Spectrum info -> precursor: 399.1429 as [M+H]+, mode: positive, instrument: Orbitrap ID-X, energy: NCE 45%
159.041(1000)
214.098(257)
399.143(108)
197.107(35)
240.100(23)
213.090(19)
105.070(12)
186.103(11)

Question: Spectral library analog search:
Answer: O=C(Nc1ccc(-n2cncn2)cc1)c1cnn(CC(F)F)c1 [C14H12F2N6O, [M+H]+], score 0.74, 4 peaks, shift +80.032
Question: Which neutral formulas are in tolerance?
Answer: C21H17F3N4O (+0.4 ppm), C18H26F4OS2 (-1.2 ppm), C17H25F3O5S (-4.7 ppm), C14H23FN2O10 (+4.9 ppm), C16H20F2N6O2S (+5.0 ppm); 82 CHNOPSFCl formulas within 5 ppm
Question: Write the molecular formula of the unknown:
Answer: C21H17F3N4O
Question: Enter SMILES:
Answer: Cc1ccc(-n2ncc3c(=O)n(Cc4cccc(C(F)(F)F)c4)cnc32)c(C)c1
